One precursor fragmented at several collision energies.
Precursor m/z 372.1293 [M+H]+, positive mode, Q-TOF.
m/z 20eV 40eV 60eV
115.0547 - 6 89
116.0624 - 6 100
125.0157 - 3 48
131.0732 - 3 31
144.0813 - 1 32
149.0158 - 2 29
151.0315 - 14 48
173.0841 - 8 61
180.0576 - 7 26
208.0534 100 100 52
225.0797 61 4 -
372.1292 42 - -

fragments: 180.0576 C10H11ClN+, 144.0813 C10H10N+, 131.0732 C9H9N+, 115.0547 C9H7+
formula: C17H20ClF2N3O2
smiles: c1cc(C2C(NC(=O)NCCC3CC3(F)F)CC(=O)N2C)ccc1Cl
name: 1-[2-(4-chlorophenyl)-1-methyl-5-oxopyrrolidin-3-yl]-3-[2-(2,2-difluorocyclopropyl)ethyl]urea
